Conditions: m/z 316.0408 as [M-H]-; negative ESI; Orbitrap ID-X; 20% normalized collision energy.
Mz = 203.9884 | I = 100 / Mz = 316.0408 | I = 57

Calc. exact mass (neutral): 317.0489. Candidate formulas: C14H9ClFN5O (+0.3 ppm), C13H16ClNO4S (-2.5 ppm), C12H5F2N7O2 (+2.5 ppm), C10H11N3O9 (-4.6 ppm); 36 CHNOPSFCl formulas within 5 ppm. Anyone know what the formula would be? C13H16ClNO4S. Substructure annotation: carboxylic acid, sulfonamide, benzene ring, aryl chloride. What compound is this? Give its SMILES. C1(CNS(=O)(=O)c2ccc(Cl)cc2C)(C(=O)O)CCC1.
